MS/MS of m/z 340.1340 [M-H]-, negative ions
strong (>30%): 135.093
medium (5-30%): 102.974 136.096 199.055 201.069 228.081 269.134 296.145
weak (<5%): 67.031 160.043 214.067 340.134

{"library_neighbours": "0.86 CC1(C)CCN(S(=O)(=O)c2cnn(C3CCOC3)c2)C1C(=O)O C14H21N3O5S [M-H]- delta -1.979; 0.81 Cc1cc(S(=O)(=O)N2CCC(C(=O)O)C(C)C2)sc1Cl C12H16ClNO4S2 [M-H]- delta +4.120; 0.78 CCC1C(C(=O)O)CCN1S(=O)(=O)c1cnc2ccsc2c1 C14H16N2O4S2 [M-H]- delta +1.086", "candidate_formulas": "C15H23N3O4S (+1.0 ppm), C16H16FN7O (+3.6 ppm), C17H21F2NO4 (-7.6 ppm); 52 CHNOPSFCl formulas within 10 ppm", "formula": "C15H23N3O4S", "precursor_ion": "C15H22N3O4S-", "fragments": "296.145 C14H22N3O2S-; 201.069 C8H13N2O2S-; 199.055 C8H11N2O2S-; 135.093 C8H11N2-; 102.974 C2HNO2S-", "neutral_losses": "CO2 (carbon dioxide) to 296.145", "smiles": "O=C(O)CC1CCCN(S(=O)(=O)c2cnn(C3CCCC3)c2)C1", "instrument": "Bruker timsTOF Pro 2", "collision_energy": "40 eV", "ccs": "176.5"}
